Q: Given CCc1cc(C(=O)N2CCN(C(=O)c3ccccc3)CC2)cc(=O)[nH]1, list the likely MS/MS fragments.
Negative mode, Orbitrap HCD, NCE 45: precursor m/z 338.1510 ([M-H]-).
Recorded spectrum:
# >30%
122.061 [C7H8NO-]; 191.083 [C10H11N2O2-]; 338.152 [C19H20N3O3-]
# 5-30%
41.998 [CNO-]; 146.061 [C9H8NO-]; 164.072 [C9H10NO2-]
# <5%
120.046 [C7H6NO-]; 148.077 [C9H10NO-]
